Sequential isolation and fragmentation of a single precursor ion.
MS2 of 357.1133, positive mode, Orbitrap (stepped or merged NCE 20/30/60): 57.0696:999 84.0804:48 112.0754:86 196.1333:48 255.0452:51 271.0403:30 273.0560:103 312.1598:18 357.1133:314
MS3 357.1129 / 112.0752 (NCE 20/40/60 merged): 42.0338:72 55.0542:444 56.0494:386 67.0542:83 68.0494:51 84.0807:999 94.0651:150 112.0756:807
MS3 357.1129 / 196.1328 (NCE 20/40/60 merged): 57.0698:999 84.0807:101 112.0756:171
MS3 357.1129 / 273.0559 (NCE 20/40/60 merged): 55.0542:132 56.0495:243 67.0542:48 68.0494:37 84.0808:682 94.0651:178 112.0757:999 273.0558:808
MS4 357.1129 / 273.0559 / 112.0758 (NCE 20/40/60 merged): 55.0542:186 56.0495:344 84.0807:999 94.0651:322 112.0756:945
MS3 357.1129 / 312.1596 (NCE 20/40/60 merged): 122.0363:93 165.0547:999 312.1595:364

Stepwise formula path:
C17H23Cl2N2O2+, minus C11H13Cl2NO gives C6H10NO+
C17H23Cl2N2O2+, minus C6H5Cl2N gives C11H18NO2+
C17H23Cl2N2O2+, minus C5H8O gives C12H15Cl2N2O+, minus C6H5Cl2N gives C6H10NO+
- Which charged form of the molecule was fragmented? [M+H]+
- Suggest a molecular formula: C17H22Cl2N2O2
- Annotated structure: CC(C)(C)C(=O)N1CCC(C(=O)Nc2ccc(Cl)c(Cl)c2)CC1
